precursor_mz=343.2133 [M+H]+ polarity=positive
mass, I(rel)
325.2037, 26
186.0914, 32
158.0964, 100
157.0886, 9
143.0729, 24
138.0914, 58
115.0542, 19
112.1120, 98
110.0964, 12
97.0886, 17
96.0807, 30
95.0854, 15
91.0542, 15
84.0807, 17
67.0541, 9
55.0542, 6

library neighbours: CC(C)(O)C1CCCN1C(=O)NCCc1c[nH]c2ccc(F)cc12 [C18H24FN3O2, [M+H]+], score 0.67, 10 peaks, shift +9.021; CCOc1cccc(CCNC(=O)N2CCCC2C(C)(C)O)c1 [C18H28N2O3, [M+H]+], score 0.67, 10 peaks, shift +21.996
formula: C19H26N4O2
smiles: Cc1ccc(-n2nnc(CC(=O)N3CCCC3C(C)(C)O)c2C)cc1
instrument: Orbitrap ID-X, MSn scans merged into one pseudo-MS2
collision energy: NCE 20/30/40/60 merged
